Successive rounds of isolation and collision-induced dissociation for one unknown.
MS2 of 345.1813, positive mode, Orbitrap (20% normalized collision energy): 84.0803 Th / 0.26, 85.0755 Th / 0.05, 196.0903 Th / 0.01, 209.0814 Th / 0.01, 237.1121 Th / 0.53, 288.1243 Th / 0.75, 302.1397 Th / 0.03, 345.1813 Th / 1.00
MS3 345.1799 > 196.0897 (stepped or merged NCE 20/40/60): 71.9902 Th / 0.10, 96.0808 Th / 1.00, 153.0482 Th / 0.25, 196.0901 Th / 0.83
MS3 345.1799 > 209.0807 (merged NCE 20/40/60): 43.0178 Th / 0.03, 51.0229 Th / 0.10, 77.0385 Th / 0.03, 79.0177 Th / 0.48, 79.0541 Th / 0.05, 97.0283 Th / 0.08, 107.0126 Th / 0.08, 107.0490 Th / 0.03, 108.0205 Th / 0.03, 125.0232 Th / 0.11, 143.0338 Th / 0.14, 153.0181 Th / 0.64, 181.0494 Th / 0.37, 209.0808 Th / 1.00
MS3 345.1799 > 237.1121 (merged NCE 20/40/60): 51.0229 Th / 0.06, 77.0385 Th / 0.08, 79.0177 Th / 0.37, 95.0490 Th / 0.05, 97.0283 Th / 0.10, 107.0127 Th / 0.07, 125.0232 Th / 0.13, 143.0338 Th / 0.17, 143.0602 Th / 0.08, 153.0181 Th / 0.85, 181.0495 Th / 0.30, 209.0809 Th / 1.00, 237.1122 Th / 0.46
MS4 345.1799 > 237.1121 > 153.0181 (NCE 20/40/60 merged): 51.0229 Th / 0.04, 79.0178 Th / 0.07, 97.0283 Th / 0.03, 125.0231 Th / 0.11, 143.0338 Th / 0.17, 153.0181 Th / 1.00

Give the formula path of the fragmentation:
C20H21N6+ -(C8H12N2)-> C12H9N4+
Q: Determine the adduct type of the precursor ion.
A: [M+H]+
Q: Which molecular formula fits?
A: C20H20N6
Q: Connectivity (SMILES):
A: CN1CCN(c2nc3ccccc3c3nc(-c4ccccc4)nn23)CC1
